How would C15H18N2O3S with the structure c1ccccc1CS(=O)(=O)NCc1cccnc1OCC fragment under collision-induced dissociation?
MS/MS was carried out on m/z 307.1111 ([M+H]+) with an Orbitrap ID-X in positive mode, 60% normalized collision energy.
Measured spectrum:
65.0383; 3
80.0491; 18
91.0538; 100
96.0440; 3
108.0440; 57
123.0549; 4
136.0753; 3
